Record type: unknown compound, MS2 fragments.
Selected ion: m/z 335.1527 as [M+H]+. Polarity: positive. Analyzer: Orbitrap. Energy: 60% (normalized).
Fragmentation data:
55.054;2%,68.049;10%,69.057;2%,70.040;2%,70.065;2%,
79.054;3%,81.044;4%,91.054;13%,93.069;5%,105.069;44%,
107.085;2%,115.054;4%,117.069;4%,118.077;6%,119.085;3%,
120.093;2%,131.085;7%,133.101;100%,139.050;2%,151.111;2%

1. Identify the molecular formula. C16H22N4O2S
2. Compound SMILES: Cc1cc(C)c(C)c(S(=O)(=O)N2CCC(n3ccnn3)C2)c1C
